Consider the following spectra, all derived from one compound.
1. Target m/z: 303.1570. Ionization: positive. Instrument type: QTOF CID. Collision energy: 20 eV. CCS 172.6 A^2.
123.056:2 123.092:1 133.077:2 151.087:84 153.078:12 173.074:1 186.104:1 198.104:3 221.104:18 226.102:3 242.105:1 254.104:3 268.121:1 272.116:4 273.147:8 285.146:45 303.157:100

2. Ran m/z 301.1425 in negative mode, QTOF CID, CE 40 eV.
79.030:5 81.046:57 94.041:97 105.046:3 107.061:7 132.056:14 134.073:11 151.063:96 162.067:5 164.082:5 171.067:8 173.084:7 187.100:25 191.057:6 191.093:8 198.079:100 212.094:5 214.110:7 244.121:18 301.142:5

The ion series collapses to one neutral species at 302.1497 from 303.1570 as [M+H]+, 302.1498 from 301.1425 as [M-H]-.
{"formula": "C14H18N6O2", "fragments": "from the [M+H]+ precursor, 285.146 C14H17N6O+; 273.147 C13H17N6O+; 221.104 C10H13N4O2+; 153.078 C6H9N4O+; 151.087 C8H11N2O+", "smiles": "CNC(=O)c1ccc(NC2CCOC2c2ccnn2C)nn1"}
